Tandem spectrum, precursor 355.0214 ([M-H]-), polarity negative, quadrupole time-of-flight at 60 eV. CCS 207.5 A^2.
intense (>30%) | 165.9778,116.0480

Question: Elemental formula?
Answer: C17H12N2O3S2
Question: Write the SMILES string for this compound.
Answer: O=C(O)C1CN(C(=O)c2csc(-c3ccsc3)n2)c2ccccc21
Question: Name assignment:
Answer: 1-[2-(thiophen-3-yl)-1,3-thiazole-4-carbonyl]-2,3-dihydro-1H-indole-3-carboxylic acid
